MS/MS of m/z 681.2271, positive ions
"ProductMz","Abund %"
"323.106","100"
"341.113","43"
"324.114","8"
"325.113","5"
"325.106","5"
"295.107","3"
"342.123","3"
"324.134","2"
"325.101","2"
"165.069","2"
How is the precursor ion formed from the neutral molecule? [2M+H]+. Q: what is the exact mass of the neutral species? 340.1093. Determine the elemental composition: C15H20N2O5S. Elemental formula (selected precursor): C30H41N4O10S2+. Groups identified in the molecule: carboxylic acid, amide, sulfonamide, benzene ring, pyrrolidine. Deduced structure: CS(=O)(=O)NC1CCN(C(=O)CCc2ccccc2C(=O)O)C1. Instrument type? Bruker timsTOF Pro 2. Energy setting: 40 eV. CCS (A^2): 230.9.
